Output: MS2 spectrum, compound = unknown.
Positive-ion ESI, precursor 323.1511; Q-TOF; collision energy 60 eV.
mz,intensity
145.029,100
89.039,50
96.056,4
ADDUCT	[M+H]+
NEUTRAL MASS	322.1430
FORMULA	C18H18N4O2
SMILES	O=C(c1cc2ccccc2o1)N1CCC(Nc2cccnn2)CC1
NAME	N-[1-(1-benzofuran-2-carbonyl)piperidin-4-yl]pyridazin-3-amine
